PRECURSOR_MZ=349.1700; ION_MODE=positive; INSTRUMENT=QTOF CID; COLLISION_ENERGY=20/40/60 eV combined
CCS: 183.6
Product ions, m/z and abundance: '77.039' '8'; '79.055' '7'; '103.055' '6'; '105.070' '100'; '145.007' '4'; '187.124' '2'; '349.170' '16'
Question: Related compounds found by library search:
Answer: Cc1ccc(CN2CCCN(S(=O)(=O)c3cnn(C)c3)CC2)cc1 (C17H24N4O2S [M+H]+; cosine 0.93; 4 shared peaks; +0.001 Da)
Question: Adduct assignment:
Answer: [M+H]+
Question: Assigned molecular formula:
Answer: C17H24N4O2S
Question: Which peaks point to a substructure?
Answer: 77.039 = phenyl
Question: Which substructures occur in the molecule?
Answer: secondary amine; sulfonamide; benzene ring; piperidine; pyrazole
Question: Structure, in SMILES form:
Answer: Cc1ccccc1CNC1CCN(S(=O)(=O)c2cnn(C)c2)CC1
